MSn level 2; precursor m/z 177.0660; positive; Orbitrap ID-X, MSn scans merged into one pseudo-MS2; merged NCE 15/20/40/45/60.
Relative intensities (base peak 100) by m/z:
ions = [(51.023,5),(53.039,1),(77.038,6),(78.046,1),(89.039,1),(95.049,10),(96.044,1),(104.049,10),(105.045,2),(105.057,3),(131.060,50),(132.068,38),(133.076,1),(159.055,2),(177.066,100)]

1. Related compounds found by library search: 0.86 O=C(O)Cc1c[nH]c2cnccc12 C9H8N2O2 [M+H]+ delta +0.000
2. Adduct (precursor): [M+H]+
3. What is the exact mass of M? 176.0586
4. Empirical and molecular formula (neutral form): C9H8N2O2
5. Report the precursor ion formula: C9H9N2O2+
6. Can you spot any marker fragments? 77.038 = phenyl
7. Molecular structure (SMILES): O=C(O)Cc1ccc2nc[nH]c2c1
